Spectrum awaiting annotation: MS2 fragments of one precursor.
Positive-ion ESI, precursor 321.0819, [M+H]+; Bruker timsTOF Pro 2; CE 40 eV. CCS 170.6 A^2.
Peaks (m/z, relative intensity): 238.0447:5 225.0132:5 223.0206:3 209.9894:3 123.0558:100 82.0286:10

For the [M+H]+ case the neutral comes to 321.0819 - 1.0073 = 320.0746 Da.
Of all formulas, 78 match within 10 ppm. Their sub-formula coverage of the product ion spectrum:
C14H13FN4O2S +0.9 ppm, 100%
C13H12N4O6 -3.3 ppm, 100%
C17H12N4OS +4.5 ppm, 100%
The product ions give C14H13FN4O2S and C13H12N4O6 the same support; formula: C14H13FN4O2S (+0.9 ppm, RDBE 10).
Observed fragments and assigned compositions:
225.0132 C9H6FN2O2S+, loss of C5H8N2
209.9894 C8H3FN2O2S+, loss of C6H11N2
123.0558 C6H7N2O+, loss of C8H7FN2OS
Cleaved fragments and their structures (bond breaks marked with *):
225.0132 *C(=O)Nc1nc2c(OC)cc(F)cc2s1
209.9894 *Oc1cc(F)cc2sc(NC(*)=O)nc12
123.0558 *C(=O)c1cnn(C)c1C
The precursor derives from N-(6-fluoro-4-methoxy-1,3-benzothiazol-2-yl)-1,5-dimethyl-1H-pyrazole-4-carboxamide (C14H13FN4O2S), SMILES COc1cc(F)cc2sc(NC(=O)c3cnn(C)c3C)nc12.
